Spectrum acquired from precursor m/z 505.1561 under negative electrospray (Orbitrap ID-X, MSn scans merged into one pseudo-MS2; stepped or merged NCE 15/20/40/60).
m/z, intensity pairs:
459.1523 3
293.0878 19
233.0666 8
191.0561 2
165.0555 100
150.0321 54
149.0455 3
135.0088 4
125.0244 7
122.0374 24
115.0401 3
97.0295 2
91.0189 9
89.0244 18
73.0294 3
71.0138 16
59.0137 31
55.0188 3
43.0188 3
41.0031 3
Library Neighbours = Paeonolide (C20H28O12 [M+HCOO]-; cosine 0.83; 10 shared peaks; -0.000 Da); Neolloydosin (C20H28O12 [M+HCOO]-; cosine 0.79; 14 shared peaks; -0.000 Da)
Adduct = [M+HCOO]-
Neutral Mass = 460.1581
Candidate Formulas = C20H28O12 (-0.4 ppm), C26H30Cl2O3 (+1.5 ppm), C30H21FN2O2 (-1.8 ppm), C14H29N4O11P (+1.9 ppm), C20H30FN2O5PS (-3.9 ppm); 143 CHNOPSFCl formulas within 5 ppm
Formula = C20H28O12
Fragments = 293.0878 C11H17O9-, 165.0555 C9H9O3-, 150.0321 C8H6O3-, 122.0374 C7H6O2-, 59.0137 C2H3O2-
Rdbe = 7
Np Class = Polyketides / Phloroglucinols / Acyl phloroglucinols
Name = Apiopaeonoside
Smiles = COc1ccc(C(C)=O)c(OC2OC(COC3OCC(O)(CO)C3O)C(O)C(O)C2O)c1
Reported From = Paeonia suffruticosa
